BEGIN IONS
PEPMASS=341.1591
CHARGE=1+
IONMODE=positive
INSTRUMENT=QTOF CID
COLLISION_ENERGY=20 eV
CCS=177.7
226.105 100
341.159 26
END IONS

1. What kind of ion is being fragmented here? [M+H]+
2. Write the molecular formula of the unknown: C16H19F3N4O
3. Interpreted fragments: 226.105 C12H14F2NO+
4. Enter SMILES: C(c1ncnn1CCF)N1CCC(Oc2ccc(F)cc2F)CC1
